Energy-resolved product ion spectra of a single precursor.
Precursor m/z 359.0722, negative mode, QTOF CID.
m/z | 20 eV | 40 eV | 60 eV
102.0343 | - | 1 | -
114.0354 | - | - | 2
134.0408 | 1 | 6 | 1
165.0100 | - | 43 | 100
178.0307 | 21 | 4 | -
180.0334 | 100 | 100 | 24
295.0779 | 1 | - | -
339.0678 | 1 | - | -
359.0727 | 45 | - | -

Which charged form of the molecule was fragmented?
[M-H]-
What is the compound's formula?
C17H14ClFN4O2
Known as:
N-(5-chloro-1-methyl-1H-1,3-benzodiazol-2-yl)-2-[(2-fluorophenyl)formamido]acetamide
Candidate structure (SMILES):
Cn1c(NC(=O)CNC(=O)c2ccccc2F)nc2cc(Cl)ccc21
